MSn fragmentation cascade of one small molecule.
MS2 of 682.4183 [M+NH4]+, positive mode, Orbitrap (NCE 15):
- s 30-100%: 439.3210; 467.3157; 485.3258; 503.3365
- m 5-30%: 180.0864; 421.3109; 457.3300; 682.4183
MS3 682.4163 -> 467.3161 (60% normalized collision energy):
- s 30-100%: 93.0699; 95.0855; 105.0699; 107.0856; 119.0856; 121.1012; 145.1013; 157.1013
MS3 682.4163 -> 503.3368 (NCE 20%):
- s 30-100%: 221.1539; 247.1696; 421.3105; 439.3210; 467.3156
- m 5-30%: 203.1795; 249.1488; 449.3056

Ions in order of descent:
C36H60NO11+ -(C6H17NO7)-> C30H43O4+
C36H60NO11+ -(C6H13NO5)-> C30H47O6+
Elemental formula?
C36H56O11
Putative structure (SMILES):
C1CC2(C)C(CCC3(C)C2CC=C2C4C(O)C(C)(C)CCC4(C(=O)OC4OC(CO)C(O)C(O)C4O)CCC23C)C(C)(C(=O)O)C1O
Can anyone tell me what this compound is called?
Ilexhainanoside D
